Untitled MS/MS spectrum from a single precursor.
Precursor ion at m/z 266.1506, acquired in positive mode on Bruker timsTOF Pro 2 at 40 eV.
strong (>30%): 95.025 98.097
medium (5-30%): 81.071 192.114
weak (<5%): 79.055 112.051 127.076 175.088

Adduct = [M+H]+
Formula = C13H19N3O3
Smiles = CCOC(=O)C1(NC(=O)c2cc[nH]n2)CCCCC1
